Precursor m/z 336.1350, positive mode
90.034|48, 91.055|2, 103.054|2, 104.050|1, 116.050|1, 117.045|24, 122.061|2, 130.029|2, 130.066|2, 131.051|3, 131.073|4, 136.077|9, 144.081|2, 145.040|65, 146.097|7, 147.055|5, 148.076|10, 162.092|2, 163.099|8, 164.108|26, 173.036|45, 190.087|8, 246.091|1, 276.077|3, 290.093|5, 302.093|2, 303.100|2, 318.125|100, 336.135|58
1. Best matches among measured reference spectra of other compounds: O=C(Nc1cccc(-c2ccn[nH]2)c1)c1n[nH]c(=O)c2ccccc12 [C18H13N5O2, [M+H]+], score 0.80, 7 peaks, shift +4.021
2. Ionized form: [M+H]+
3. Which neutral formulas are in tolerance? C13H23Cl2N5O (-0.7 ppm), C19H17N3O3 (+2.2 ppm), C7H17F4N9S (+4.0 ppm), C13H22ClN3O5 (+8.7 ppm), C9H21N9OS2 (-9.9 ppm); 60 CHNOPSFCl formulas within 10 ppm
4. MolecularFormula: C19H17N3O3
5. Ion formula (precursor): C19H18N3O3+
6. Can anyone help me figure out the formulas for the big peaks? 318.125 C19H16N3O2+, 173.036 C9H5N2O2+, 164.108 C10H14NO+, 148.076 C9H10NO+, 145.040 C8H5N2O+, 136.077 C8H10NO+, 117.045 C7H5N2+, 90.034 C6H4N+
7. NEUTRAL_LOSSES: H2O (water) to 318.125
8. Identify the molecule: 4-(8-hydroxy-4-methyl-1,2,3,4-tetrahydroquinoline-1-carbonyl)-1,2-dihydrophthalazin-1-one
9. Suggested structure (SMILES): CC1CCN(C(=O)c2n[nH]c(=O)c3ccccc23)c2c(O)cccc21
10. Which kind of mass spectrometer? Bruker timsTOF Pro 2
11. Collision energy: 20/40/60 eV combined
12. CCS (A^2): 171.8
